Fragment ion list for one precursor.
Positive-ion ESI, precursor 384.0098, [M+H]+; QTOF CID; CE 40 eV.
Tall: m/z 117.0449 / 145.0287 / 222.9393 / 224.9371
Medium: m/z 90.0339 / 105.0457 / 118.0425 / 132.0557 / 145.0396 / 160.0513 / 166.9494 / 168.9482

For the [M+H]+ case the neutral comes to 384.0098 - 1.0073 = 383.0025 Da.
Elemental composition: C16H10BrN5O2, +1.9 ppm, RDBE 14.
Can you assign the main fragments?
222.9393 C9H4BrO2+, loss of C7H7N5
166.9494 C7H4Br+, loss of C9H7N5O2
145.0287 C9H5O2+, loss of C7H6BrN5
90.0339 C6H4N+, loss of C10H7BrN4O2
Proposed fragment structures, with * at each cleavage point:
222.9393 *C(=O)c1cc2cc(Br)ccc2o1
145.0287 *C(=O)c1cc2cc(*)ccc2o1
90.0339 *Nc1cccc(*)c1
What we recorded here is 5-bromo-N-[3-(1H-1,2,3,4-tetrazol-5-yl)phenyl]-1-benzofuran-2-carboxamide, with formula C16H10BrN5O2 and SMILES O=C(Nc1cccc(-c2nnn[nH]2)c1)c1cc2cc(Br)ccc2o1.
